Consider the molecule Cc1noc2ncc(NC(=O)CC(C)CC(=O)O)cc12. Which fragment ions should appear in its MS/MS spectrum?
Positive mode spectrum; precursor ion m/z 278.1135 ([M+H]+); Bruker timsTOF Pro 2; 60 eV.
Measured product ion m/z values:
# strong (>30%)
80.0138 [C4H2NO+],81.0454,92.0137 [C5H2NO+],93.0453 [C5H5N2+],95.0606,109.0406,120.0562 [C6H6N3+],121.0400 [C6H5N2O+],148.0516 [C7H6N3O+],150.0675 [C7H8N3O+]
# medium (5-30%)
79.0422 [C5H5N+],80.0374,82.0292 [C4H4NO+],105.0449 [C6H5N2+],107.0246,107.0485
Ion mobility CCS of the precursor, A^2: 164.8
